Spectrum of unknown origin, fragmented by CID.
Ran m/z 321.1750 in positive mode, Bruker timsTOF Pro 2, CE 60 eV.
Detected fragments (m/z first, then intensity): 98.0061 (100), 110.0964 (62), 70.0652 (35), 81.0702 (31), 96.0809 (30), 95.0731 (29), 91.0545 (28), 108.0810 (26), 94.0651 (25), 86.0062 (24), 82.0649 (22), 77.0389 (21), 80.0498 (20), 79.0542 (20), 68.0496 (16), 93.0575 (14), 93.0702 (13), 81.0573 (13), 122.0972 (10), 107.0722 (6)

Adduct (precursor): [M+H]+
Which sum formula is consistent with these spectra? C16H24N4OS
Structure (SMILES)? O=C(CNC1CC1)N(Cc1nccs1)C1CC12CCNCC2
